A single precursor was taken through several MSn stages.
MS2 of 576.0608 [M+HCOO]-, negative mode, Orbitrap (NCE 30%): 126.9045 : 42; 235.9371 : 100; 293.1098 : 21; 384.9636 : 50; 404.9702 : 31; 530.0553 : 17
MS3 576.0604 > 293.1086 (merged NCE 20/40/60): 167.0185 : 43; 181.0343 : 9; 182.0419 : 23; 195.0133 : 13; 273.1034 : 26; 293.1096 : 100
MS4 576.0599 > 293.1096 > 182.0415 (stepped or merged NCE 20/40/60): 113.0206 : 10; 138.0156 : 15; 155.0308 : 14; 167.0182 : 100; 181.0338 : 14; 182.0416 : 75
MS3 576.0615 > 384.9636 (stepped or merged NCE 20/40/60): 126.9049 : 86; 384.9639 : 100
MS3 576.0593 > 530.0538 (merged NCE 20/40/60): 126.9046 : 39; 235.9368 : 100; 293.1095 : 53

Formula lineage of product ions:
C22H22F3IN3O4- -(CH2O2)-> C21H20F3IN3O2-
Q: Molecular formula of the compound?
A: C21H21F3IN3O2
Q: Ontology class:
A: Benzenoids > Benzene and substituted derivatives > Benzoic acids and derivatives
Q: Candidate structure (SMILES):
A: O=C(c1ccc(F)c(F)c1Nc1ccc(I)cc1F)N1CC(O)(C2CCCCN2)C1
Q: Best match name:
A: Cobimetinib
